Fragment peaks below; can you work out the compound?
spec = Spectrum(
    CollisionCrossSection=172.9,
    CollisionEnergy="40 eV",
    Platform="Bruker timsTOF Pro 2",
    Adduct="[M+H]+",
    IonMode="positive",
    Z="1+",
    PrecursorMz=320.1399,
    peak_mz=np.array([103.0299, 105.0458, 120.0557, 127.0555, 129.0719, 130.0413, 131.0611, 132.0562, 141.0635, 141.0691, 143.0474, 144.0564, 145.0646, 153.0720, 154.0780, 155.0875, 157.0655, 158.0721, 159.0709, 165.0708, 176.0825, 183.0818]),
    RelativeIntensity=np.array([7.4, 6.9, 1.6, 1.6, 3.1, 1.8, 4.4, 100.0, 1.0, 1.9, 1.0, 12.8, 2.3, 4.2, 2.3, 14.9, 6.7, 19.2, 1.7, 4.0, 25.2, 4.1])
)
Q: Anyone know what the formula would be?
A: C19H17N3O2
Q: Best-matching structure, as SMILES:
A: N#Cc1ccc(NCC(O)COc2cccc3ccccc23)nc1
